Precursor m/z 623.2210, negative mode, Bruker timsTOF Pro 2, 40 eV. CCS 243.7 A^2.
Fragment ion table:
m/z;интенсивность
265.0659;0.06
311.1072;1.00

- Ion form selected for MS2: [2M-H]-
- Identify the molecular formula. C14H20N2O4S
- Determine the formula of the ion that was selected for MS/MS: C28H39N4O8S2-
- Double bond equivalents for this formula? 6
